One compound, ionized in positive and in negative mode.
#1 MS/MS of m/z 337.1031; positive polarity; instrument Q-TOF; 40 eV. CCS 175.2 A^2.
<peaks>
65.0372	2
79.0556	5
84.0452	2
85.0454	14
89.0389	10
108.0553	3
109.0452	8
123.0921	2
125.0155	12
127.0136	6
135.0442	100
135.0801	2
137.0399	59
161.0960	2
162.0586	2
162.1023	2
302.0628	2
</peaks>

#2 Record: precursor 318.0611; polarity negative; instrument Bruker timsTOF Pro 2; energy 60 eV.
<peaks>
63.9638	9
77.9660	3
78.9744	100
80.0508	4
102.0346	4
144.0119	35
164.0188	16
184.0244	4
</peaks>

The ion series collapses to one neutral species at 319.0693 from 337.1031 as [M+NH4]+; 319.0684 from 318.0611 as [M-H]-.
Question: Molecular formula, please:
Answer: C13H15F2NO4S
Question: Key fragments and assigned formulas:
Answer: from the [M-H]- precursor, 184.0244 C5H8F2NO2S-, 164.0188 C5H7FNO2S-, 102.0346 C7H4N-, 78.9744 HNO2S-, 63.9638 O2S-
Question: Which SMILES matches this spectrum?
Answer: O=C(O)c1cccc(CNS(=O)(=O)CC2CC(F)(F)C2)c1
